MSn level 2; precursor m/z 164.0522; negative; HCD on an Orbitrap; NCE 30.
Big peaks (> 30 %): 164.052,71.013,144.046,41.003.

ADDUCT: [M-H]-
FORMULA: C6H9F2NO2
FRAGMENTS: 71.013 C3H3O2-; 41.003 C2HO-
SMILES: C1(C(=O)O)CN(CC(F)F)C1
